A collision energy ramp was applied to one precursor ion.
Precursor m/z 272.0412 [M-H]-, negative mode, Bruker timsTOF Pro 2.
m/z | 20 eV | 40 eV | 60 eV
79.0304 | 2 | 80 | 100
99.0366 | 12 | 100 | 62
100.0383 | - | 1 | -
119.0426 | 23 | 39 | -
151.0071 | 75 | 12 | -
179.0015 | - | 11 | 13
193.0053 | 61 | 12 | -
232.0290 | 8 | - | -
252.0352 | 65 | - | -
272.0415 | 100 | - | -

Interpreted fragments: 252.0352 C11H8ClFN3O-, 193.0053 C8H4ClN3O-, 179.0015 C8H4ClN2O-, 151.0071 C7H4ClN2-
Composition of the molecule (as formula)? C11H10ClF2N3O
Proposed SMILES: N(CC(C)(F)F)c1nnc(-c2cccc(Cl)c2)o1
